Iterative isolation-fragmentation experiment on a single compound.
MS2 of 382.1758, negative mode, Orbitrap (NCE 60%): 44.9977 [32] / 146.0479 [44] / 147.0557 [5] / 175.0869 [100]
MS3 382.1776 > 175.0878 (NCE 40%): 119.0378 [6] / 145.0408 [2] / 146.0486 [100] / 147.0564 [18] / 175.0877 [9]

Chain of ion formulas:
C21H24N3O4- -(C11H13NO3)-> C10H11N2O-
1. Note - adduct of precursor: [M+HCOO]-
2. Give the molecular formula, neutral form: C20H23N3O2
3. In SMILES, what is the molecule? CCN1C(=O)Cc2cc(NC(=O)NCCCc3ccccc3)ccc21
